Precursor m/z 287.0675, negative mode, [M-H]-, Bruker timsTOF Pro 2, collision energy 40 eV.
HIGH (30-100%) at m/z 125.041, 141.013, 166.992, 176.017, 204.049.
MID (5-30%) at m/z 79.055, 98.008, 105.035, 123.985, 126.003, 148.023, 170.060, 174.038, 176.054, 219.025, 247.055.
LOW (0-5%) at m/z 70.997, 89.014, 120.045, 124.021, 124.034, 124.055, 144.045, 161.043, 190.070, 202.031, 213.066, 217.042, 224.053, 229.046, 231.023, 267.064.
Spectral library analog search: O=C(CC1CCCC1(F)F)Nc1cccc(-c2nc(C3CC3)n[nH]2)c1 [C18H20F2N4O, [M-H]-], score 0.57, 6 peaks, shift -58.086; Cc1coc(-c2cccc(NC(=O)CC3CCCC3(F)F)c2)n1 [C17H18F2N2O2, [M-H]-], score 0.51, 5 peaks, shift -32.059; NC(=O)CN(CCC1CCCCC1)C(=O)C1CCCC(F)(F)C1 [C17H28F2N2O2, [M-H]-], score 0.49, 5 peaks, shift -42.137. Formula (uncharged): C12H14F2N2O2S. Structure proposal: NC(=O)c1cc(NC(=O)CC2CCCC2(F)F)cs1.
